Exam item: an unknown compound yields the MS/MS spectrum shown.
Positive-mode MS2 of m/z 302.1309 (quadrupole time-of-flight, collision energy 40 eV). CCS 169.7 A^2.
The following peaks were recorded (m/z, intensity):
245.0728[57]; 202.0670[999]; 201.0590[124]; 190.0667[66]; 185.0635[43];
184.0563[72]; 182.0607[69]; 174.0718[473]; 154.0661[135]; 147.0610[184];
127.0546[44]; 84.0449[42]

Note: [M+H]+ assumed; M = 302.1309 - 1.0073 = 301.1236 Da.
Mass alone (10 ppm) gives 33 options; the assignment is C16H16FN3O2, error +3.2 ppm, RDBE 10.
Here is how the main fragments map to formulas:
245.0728 C13H10FN2O2+, loss of C3H7N
202.0670 C12H9FNO+, loss of C4H8N2O
201.0590 C12H8FNO+, loss of C4H9N2O
190.0667 C11H9FNO+, loss of C5H8N2O
185.0635 C12H8FN+, loss of C4H9N2O2
184.0563 C12H7FN+, loss of C4H10N2O2
174.0718 C11H9FN+, loss of C5H8N2O2
84.0449 C4H6NO+, loss of C12H11FN2O
The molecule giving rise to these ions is c1(CNC(=O)N2CCC2)cccnc1Oc1cccc(F)c1 (C16H16FN3O2).
